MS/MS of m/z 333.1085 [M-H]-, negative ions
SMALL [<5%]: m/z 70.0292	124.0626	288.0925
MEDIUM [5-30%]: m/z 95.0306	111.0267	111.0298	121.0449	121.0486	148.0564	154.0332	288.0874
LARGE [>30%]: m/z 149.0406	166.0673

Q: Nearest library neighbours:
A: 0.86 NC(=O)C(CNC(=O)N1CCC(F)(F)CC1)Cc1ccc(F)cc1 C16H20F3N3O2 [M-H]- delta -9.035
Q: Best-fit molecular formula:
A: C17H19FN2O2S
Q: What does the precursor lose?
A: CH3NO (formamide (or NH3 + CO)) to 288.0874
Q: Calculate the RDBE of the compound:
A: 9
Q: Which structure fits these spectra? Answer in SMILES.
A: Cc1cc(C(=O)NCC(Cc2ccc(F)cc2)C(N)=O)c(C)s1
Q: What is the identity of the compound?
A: 3-[(2,5-dimethylthiophen-3-yl)formamido]-2-[(4-fluorophenyl)methyl]propanamide
Q: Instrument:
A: Bruker timsTOF Pro 2
Q: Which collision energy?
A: 40 eV
Q: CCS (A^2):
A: 181.7
